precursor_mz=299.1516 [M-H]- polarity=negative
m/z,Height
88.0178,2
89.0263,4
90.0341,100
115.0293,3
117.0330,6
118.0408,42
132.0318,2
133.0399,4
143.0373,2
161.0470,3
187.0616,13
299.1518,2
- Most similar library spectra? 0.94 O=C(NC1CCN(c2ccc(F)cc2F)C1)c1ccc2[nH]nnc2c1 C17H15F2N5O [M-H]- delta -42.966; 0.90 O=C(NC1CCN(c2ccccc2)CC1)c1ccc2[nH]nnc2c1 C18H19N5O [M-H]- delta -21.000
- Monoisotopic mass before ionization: 300.1586
- Write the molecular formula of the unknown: C16H20N4O2
- Any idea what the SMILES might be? O=C(NC1CCOC2(CCCC2)C1)c1cccc2nn[nH]c12
- Which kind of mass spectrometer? Bruker timsTOF Pro 2
- Collision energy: 60 eV
- CCS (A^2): 176.0
